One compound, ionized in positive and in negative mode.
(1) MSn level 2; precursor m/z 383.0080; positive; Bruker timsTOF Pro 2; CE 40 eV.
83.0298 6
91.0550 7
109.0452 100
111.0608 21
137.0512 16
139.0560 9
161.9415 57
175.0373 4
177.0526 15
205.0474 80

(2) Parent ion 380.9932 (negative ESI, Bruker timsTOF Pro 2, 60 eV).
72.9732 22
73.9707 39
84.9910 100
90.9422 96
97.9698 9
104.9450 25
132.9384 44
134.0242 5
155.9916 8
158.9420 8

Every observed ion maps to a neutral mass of 382.0007 from 383.0080 as [M+H]+; 382.0005 from 380.9932 as [M-H]-.
- What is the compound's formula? C13H10ClF3N2O4S
- Annotate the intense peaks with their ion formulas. from the [M-H]- precursor, 158.9420 C4ClN2OS-; 104.9450 C2ClNS-; 97.9698 C3NOS-; 84.9910 CF3O-
- Give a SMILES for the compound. COc1cccc(OC(F)(F)F)c1CNC(=O)c1snc(O)c1Cl
